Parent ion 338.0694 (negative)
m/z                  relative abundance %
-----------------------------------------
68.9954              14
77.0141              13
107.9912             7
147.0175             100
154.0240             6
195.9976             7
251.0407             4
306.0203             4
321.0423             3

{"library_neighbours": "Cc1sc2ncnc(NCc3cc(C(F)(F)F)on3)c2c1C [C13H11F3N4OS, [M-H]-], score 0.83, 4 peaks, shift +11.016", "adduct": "[M-H]-", "formula": "C14H12F3N5S", "precursor_ion": "C14H11F3N5S-", "fragments": "147.0175 C5H2F3N2-, 77.0141 C4HN2-, 68.9954 CF3-", "groups": "thiophene; pyrimidine; trifluoromethyl", "smiles": "c1nc(C(F)(F)F)ncc1CNc1nc(CC)nc2sccc12", "instrument": "Bruker timsTOF Pro 2", "collision_energy": "60 eV", "ccs": "195.4"}
